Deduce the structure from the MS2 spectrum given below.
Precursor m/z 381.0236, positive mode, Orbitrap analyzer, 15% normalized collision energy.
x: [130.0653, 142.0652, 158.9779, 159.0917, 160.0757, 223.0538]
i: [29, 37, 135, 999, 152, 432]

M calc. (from [M+H]+): 381.0236 - 1.0073 = 380.0163 Da
Mass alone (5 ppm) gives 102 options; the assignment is C15H13ClN4O2S2, error -1.4 ppm, RDBE 11.
Consistent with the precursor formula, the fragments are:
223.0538 C10H11N2O2S+, loss of C5H3ClN2S
159.0917 C10H11N2+, loss of C5H3ClN2O2S2
158.9779 C5H4ClN2S+, loss of C10H10N2O2S
142.0652 C10H8N+, loss of C5H6ClN3O2S2
Note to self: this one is NCCc1cn(S(=O)(=O)c2c(Cl)nc3sccn23)c2ccccc12, C15H13ClN4O2S2.
